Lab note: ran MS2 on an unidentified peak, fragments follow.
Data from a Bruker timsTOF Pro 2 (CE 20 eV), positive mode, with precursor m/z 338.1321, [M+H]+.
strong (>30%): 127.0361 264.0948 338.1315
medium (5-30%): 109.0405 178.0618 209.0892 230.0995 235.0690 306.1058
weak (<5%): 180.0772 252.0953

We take [M+H]+, so the intact neutral weighs 338.1321 - 1.0073 = 337.1248 Da.
My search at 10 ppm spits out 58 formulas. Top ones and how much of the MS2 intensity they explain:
C11H15N9O4 +0.4 ppm, 100%
C9H17F2N9OS +1.0 ppm, 100%
C16H17F2N3O3 +3.0 ppm, 100%
C10H18F2N7O2P +6.1 ppm, 100%
NOTE: C16H17F2N3O3 and C11H15N9O4 tie on coverage -> reporting C16H17F2N3O3 (+3.0 ppm, RDBE 9)
Which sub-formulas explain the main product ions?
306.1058 C15H14F2N3O2+, loss of methanol (CH4O)
264.0948 C13H12F2N3O+, loss of C3H6O2 (methyl acetate or propionic acid)
235.0690 C12H9F2N2O+, loss of C4H9NO2
230.0995 C11H14F2NO2+, loss of C5H4N2O
127.0361 C7H5F2+, loss of C9H13N3O3
Annotated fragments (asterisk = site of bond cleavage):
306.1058 *C(=O)CCN(Cc1ccc(F)c(F)c1)C(=O)c1cc(C)n[nH]1
264.0948 *CN(Cc1ccc(F)c(F)c1)C(=O)c1cc(C)n[nH]1
230.0995 *N(CCC(=O)OC)Cc1ccc(F)c(F)c1
127.0361 *Cc1ccc(F)c(F)c1
Taken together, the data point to methyl 3-{N-[(3,4-difluorophenyl)methyl]-1-(3-methyl-1H-pyrazol-5-yl)formamido}propanoate (C16H17F2N3O3; C(CC(=O)OC)N(Cc1ccc(F)c(F)c1)C(=O)c1cc(C)n[nH]1).
